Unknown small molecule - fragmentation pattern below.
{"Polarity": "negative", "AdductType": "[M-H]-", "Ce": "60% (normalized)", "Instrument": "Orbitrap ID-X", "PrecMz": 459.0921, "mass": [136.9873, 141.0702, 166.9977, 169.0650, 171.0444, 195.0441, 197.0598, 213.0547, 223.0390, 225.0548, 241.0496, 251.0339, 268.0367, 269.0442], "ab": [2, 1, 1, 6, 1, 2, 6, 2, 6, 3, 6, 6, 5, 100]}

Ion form [M-H]-; neutral M computed as 459.0921 + 1.0073 = 460.0994.
Candidates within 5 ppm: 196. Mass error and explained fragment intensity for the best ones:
C21H15F3N4O5 -0.2 ppm, 100%
C19H12N10O5 +0.4 ppm, 100%
C23H21FO7S +0.4 ppm, 100%
C11H13F5N10O5 +0.7 ppm, 100%
C22H20O11 -2.6 ppm, 100%
Parsimony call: C22H20O11 (-2.6 ppm, RDBE 13) beats C19H12N10O5, which covers the fragments equally but needs more heteroatom kinds.
Given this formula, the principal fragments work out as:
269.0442 C15H9O5-, loss of C7H10O6
268.0367 C15H8O5-, loss of C7H11O6
251.0339 C15H7O4-, loss of C7H12O7
241.0496 C14H9O4-, loss of C8H10O7
223.0390 C14H7O3-, loss of C8H12O8
Natural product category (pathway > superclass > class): Shikimates and Phenylpropanoids; Flavonoids
This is Baicalin methyl ester (C22H20O11): COC(=O)C1OC(Oc2cc3oc(-c4ccccc4)cc(=O)c3c(O)c2O)C(O)C(O)C1O
